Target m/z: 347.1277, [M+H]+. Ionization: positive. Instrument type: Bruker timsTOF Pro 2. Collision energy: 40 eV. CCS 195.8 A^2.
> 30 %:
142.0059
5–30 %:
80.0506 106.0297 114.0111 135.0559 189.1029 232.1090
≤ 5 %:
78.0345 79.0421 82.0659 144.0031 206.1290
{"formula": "C17H19ClN4O2", "smiles": "Cn1cc(Cl)cc1C(=O)NC1CCN(C(=O)c2ccncc2)CC1", "name": "4-chloro-1-methyl-N-[1-(pyridine-4-carbonyl)piperidin-4-yl]-1H-pyrrole-2-carboxamide"}
